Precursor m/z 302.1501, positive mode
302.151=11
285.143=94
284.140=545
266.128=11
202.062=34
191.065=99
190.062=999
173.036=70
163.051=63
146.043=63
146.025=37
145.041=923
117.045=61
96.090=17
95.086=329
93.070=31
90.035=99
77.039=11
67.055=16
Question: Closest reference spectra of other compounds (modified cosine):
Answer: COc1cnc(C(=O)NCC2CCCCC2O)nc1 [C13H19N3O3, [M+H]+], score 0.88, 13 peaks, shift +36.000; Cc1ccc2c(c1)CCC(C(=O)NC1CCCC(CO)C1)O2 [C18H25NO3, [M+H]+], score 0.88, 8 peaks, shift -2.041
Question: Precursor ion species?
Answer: [M+H]+
Question: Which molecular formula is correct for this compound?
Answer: C16H19N3O3
Question: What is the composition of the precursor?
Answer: C16H20N3O3+
Question: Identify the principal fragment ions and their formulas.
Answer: 284.140 C16H18N3O2+; 190.062 C9H8N3O2+; 145.041 C8H5N2O+
Question: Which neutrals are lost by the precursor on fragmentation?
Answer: H2O (water) to 284.140
Question: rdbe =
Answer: 9
Question: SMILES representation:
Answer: O=C(NCC1(O)CCCCC1)c1nc2ccccc2c(=O)[nH]1
Question: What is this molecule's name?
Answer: N-[(1-hydroxycyclohexyl)methyl]-4-oxo-3,4-dihydroquinazoline-2-carboxamide
Question: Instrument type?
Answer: Bruker timsTOF Pro 2
Question: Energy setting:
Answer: 20/40/60 eV combined
Question: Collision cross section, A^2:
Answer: 175.3
